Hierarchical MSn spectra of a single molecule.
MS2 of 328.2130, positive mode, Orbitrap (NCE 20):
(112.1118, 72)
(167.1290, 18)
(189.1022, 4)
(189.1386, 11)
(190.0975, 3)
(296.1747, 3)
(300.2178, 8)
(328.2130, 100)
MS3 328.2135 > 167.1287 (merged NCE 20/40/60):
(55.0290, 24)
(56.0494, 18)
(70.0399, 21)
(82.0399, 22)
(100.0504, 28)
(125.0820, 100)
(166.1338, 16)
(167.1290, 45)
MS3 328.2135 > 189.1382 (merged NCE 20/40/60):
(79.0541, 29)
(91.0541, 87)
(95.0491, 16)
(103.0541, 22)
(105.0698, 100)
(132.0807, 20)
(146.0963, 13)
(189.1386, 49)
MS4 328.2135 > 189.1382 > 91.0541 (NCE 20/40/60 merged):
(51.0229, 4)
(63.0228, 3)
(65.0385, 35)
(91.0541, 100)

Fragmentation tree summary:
C18H26N5O+ -(C10H11NO)-> C8H15N4+
Adduct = [M+H]+
Formula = C18H25N5O
Smiles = CCN1CCCC(NC(=O)c2cn(CCc3ccccc3)nn2)C1
